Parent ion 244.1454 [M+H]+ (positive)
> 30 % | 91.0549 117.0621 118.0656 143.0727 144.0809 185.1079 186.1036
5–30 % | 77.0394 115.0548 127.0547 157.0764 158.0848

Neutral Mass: 243.1372
Candidate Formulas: C11H18FN3O2 (-0.7 ppm), C6H19ClFN7 (+2.8 ppm), C14H17N3O (+4.0 ppm); 8 CHNOPSFCl formulas within 10 ppm
Formula: C14H17N3O
Precursor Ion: C14H18N3O+
Smiles: CC(=O)NC(C)c1ccc(-n2ccnc2C)cc1
Name: N-{1-[4-(2-methyl-1H-imidazol-1-yl)phenyl]ethyl}acetamide
Instrument: Bruker timsTOF Pro 2
Collision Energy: 60 eV
